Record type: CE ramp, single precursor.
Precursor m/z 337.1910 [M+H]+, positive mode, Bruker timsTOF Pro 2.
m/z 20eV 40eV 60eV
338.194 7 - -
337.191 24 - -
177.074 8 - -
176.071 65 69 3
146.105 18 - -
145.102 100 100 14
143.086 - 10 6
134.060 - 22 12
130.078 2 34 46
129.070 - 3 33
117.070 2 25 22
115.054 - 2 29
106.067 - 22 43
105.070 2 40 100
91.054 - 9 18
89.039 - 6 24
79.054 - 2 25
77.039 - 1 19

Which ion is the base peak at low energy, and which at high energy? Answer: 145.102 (C11H13+) and 105.070 (C8H9+), respectively.
FORMULA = C21H24N2O2
SMILES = CC(=O)NCc1ccc(C(=O)NC(c2ccc(C)cc2)C2CC2)cc1
NAME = N-[cyclopropyl(4-methylphenyl)methyl]-4-(acetamidomethyl)benzamide
